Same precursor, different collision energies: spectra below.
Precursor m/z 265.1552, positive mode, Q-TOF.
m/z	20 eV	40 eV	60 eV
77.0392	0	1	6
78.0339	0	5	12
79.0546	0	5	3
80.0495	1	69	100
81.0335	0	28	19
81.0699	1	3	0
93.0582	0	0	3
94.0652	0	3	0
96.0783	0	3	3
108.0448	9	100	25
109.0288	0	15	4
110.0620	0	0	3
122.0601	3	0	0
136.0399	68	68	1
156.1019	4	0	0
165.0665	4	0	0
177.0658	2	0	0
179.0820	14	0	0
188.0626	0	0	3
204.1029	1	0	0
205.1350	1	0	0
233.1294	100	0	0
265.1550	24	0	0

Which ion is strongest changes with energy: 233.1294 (C13H17N2O2+) at the low end, 80.0495 (C5H6N+) at the high end.
ADDUCT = [M+H]+
FRAGMENTS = 233.1294 C13H17N2O2+; 179.0820 C9H11N2O2+; 136.0399 C7H6NO2+; 109.0288 C6H5O2+; 108.0448 C6H6NO+; 81.0335 C5H5O+; 80.0495 C5H6N+; 78.0339 C5H4N+
FORMULA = C14H20N2O3
SMILES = COC1CCCN(C(=O)c2ocnc2C2CC2)CC1
